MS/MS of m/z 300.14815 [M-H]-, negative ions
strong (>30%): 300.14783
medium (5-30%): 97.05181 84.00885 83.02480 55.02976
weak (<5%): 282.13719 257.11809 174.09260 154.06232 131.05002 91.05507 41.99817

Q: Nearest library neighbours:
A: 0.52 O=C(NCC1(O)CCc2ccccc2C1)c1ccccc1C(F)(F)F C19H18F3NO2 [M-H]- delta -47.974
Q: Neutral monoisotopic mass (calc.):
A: 301.1539
Q: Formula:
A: C15H19N5O2
Q: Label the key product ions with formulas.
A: 97.05181 C3H5N4-, 84.00885 C3H2NO2-, 83.02480 C3H3N2O-, 55.02976 C2H3N2-
Q: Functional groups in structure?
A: alcohol, urea, benzene ring, pyrrolidine
Q: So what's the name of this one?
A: rac-(3R,4S)-3-benzyl-4-hydroxy-N-(1-methyl-1H-1,2,3-triazol-5-yl)pyrrolidine-1-carboxamide
Q: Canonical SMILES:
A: Cn1nncc1NC(=O)N1CC(O)C(Cc2ccccc2)C1
Q: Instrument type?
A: Orbitrap ID-X
Q: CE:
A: stepped or merged NCE 20/45/60
